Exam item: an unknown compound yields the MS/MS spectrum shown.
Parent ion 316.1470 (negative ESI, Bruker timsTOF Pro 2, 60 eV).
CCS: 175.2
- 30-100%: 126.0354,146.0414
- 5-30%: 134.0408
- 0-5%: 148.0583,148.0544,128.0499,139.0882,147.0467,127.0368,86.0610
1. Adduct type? [M-H]-
2. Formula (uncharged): C17H20FN3O2
3. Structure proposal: CCC(=O)N1CCC(NC(=O)Cc2c[nH]c3ccc(F)cc23)C1
4. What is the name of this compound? 2-(5-fluoro-1H-indol-3-yl)-N-(1-propanoylpyrrolidin-3-yl)acetamide
